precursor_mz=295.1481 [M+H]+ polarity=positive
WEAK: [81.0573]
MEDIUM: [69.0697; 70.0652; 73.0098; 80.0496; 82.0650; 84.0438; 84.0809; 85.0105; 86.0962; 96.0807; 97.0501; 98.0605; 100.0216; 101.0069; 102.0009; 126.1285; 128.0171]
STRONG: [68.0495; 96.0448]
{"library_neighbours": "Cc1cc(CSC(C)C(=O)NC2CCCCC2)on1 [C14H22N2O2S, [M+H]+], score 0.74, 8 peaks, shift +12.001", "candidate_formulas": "C8H22N8S2 (-0.2 ppm), C15H22N2O2S (+2.1 ppm), C13H24FO4P (+4.1 ppm), C17H20F2O2 (-7.9 ppm); 24 CHNOPSFCl formulas within 10 ppm", "formula": "C15H22N2O2S", "smiles": "Cc1cc(CSCC(=O)N(C2CC2)C(C)C2CC2)on1", "name": "N-cyclopropyl-N-(1-cyclopropylethyl)-2-{[(3-methyl-1,2-oxazol-5-yl)methyl]sulfanyl}acetamide", "instrument": "Bruker timsTOF Pro 2", "collision_energy": "60 eV", "ccs": "162.2"}
